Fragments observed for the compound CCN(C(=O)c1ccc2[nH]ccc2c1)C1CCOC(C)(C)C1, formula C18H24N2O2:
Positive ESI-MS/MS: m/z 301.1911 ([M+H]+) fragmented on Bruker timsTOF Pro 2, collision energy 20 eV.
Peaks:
strong: 144.0450 / 189.1029
medium: 84.0810 / 301.1916
weak: 95.0859 / 113.0966 / 118.0658 / 245.1294
